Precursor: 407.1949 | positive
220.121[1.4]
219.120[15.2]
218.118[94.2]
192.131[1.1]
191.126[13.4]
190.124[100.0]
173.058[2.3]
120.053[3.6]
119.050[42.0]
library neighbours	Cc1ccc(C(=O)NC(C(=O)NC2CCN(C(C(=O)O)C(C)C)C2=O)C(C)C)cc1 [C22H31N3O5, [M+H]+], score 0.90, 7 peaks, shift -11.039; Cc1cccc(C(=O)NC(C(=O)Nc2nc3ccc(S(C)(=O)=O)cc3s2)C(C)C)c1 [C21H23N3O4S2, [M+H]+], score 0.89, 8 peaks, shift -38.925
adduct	[M+H]+
neutral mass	406.1868
formula	C22H25F3N2O2
fragments	218.118 C13H16NO2+; 119.050 C8H7O+
smiles	Cc1ccccc1C(=O)NC(C(=O)NC(C)c1cccc(C(F)(F)F)c1)C(C)C
instrument	Bruker timsTOF Pro 2
collision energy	20 eV
ccs	276.5
